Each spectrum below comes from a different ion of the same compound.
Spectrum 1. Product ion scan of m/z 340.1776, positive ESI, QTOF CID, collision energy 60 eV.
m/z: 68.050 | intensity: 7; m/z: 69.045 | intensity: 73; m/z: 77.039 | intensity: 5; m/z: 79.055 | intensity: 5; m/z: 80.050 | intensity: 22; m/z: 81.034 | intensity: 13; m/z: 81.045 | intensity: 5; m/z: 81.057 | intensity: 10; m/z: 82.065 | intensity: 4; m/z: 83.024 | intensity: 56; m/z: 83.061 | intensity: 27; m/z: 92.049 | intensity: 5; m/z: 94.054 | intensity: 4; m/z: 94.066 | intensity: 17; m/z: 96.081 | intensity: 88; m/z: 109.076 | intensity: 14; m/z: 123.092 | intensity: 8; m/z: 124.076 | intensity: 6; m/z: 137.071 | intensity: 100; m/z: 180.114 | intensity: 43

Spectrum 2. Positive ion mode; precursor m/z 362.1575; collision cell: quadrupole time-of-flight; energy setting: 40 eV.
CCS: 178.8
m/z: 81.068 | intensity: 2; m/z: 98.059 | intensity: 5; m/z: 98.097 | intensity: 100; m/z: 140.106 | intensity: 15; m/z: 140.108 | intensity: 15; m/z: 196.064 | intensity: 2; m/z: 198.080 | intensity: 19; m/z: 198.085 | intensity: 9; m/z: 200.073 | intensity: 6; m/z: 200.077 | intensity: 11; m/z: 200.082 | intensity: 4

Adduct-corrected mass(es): 339.1703 from 340.1776 as [M+H]+; 339.1683 from 362.1575 as [M+Na]+.
Q: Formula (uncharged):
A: C18H21N5O2
Q: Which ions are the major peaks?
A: from the [M+Na]+ precursor, 200.082 C11H10N3O+; 140.108 C8H14NO+; 98.097 C6H12N+; 98.059 C5H8NO+
Q: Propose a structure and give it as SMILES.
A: Cc1noc(C2CCN(CCC(=O)Nc3ccccc3C#N)CC2)n1
